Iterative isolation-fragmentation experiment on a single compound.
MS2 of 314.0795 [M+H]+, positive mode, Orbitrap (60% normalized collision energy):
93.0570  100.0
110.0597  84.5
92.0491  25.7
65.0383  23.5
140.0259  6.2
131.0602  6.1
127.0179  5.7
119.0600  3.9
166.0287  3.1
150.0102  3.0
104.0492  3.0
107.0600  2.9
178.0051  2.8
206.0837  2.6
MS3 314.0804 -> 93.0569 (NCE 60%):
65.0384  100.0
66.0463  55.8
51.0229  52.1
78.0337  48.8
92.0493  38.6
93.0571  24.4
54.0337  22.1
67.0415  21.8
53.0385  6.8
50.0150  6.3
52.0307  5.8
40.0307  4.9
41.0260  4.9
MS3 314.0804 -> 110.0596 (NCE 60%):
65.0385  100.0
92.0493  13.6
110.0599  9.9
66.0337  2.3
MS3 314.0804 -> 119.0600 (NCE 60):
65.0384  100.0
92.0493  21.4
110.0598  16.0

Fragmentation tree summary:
C15H13ClN5O+ -(C9H6ClN4O)-> C6H7N+
C15H13ClN5O+ -(C8H6ClN3O)-> C7H7N2+
1. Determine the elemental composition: C15H12ClN5O
2. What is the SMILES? O=C(NCc1ccccn1)c1cn(-c2cccc(Cl)c2)nn1
